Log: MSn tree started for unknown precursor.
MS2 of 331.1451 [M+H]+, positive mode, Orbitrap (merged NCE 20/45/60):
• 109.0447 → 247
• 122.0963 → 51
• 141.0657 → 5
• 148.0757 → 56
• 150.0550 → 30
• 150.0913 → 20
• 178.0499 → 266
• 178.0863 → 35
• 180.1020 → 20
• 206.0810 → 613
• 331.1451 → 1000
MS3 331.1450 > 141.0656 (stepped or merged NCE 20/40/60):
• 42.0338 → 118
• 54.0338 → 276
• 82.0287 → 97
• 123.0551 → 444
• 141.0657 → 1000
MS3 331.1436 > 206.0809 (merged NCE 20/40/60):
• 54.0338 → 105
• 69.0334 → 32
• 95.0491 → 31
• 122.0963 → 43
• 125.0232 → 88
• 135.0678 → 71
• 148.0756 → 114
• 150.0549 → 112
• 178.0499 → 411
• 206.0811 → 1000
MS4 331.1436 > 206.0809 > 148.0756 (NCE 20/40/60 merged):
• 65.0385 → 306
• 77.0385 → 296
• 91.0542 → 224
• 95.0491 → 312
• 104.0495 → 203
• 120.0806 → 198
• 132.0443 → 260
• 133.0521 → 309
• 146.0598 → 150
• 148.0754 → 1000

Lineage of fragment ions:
C18H20FN2O3+ -(C7H8FN)-> C11H12NO3+ -(C2H2O2)-> C9H10NO+
FORMULA	C18H19FN2O3
SMILES	COc1cc(=O)n2c(c1C(=O)NCc1ccc(F)cc1)CCCC2
